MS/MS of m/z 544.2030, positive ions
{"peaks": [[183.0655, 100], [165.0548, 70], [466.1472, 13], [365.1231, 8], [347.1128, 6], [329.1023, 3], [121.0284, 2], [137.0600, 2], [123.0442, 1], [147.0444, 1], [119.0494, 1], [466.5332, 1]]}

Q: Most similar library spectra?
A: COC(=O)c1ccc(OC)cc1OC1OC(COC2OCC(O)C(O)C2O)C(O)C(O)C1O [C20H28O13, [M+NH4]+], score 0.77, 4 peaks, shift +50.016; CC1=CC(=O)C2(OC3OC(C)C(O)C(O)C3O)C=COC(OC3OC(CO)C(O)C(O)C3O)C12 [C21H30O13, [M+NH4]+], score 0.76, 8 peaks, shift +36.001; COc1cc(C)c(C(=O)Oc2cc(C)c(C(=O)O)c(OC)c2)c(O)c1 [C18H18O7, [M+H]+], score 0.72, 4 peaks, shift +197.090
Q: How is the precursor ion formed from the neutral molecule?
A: [M+NH4]+
Q: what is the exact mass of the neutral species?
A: 526.1686
Q: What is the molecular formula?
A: C24H30O13
Q: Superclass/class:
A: Phenylpropanoids and polyketides > Tannins > Hydrolyzable tannins
Q: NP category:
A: Terpenoids; Monoterpenoids; Iridoids monoterpenoids
Q: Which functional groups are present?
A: ester; alcohol; methoxy; glycoside; benzene ring; epoxide
Q: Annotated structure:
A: COc1ccc(C(=O)OC2C3C=COC(OC4OC(CO)C(O)C(O)C4O)C3C3(CO)OC23)cc1OC
Q: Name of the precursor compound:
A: 6-O-Veratroylcatalpol
Q: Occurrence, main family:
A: Plantaginaceae
Q: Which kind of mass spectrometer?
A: Orbitrap ID-X
Q: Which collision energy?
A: NCE 15
